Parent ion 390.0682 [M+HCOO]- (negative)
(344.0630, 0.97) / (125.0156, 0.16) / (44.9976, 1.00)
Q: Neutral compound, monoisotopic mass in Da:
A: 345.0703
Q: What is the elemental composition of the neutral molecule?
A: C17H16ClN3OS
Q: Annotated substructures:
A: amide, benzene ring, thiophene, pyrazole, aryl chloride
Q: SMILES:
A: Cn1nc(-c2cccs2)cc1CNC(=O)Cc1ccccc1Cl
Q: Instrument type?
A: Orbitrap ID-X
Q: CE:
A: NCE 15%
